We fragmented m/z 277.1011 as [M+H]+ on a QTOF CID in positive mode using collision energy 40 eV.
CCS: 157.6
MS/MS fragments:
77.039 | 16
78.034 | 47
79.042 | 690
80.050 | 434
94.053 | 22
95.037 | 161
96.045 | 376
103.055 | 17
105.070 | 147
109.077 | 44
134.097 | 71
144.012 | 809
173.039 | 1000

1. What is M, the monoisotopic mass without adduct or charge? 276.0932
2. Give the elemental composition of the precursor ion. C14H17N2O2S+
3. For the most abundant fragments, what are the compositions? 144.012 C5H6NO2S+; 134.097 C9H12N+; 105.070 C8H9+; 80.050 C5H6N+; 79.042 C5H5N+
4. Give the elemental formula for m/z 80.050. C5H6N+
5. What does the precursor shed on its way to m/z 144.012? C9H11N
6. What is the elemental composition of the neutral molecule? C14H16N2O2S
7. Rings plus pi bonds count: 8
8. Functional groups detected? sulfonamide, benzene ring, pyridine
9. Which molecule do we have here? N-methyl-N-(1-phenylethyl)pyridine-3-sulfonamide
10. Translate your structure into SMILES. CC(c1ccccc1)N(C)S(=O)(=O)c1cccnc1
